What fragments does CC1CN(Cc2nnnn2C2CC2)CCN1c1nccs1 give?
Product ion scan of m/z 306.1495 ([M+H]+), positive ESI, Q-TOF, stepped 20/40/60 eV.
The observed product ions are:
> 30 % | 196.091 [C9H14N3S+]
5–30 % | 96.081 [C6H10N+], 101.018 [C3H5N2S+], 127.033 [C5H7N2S+], 139.033 [C6H7N2S+], 141.049 [C6H9N2S+], 198.088, 306.150 [C13H20N7S+]
